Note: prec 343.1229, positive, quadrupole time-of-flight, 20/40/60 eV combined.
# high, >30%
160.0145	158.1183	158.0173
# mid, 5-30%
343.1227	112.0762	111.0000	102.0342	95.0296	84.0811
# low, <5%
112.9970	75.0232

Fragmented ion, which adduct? [M+H]+. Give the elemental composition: C16H20ClFN2O3. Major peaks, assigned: 158.1183 C8H16NO2+, 158.0173 C7H6ClFN+, 112.0762 C6H10NO+, 111.0000 C6H4Cl+, 102.0342 C7H4N+, 95.0296 C6H4F+, 84.0811 C5H10N+, 75.0232 C6H3+. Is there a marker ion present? 84.0811 = tetrahydropyridinium (piperidine type). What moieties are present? ester, amide, aniline nitrogen, benzene ring, piperidine, aryl fluoride, aryl chloride. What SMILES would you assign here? CCOC(=O)C1CCN(C(=O)CNc2c(F)cccc2Cl)CC1.
